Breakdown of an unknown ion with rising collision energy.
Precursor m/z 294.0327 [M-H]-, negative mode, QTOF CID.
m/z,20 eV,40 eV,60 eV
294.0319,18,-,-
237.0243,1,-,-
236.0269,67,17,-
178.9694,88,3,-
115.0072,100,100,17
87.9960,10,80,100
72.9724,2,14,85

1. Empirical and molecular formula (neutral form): C9H14ClN3O4S
2. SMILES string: CC(C)N(CC(=O)O)S(=O)(=O)c1c(Cl)cnn1C
